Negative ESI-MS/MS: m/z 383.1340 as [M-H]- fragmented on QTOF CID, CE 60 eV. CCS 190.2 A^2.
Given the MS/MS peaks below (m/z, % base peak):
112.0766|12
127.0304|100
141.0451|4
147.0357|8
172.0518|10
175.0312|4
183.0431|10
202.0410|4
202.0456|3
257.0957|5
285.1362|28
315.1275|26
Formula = C17H19F3N4O3
Smiles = C(=O)(c1ccc2c(c1)[nH]c(=O)n2CC(F)(F)F)N1CCC(C)(C(=O)NC)C1
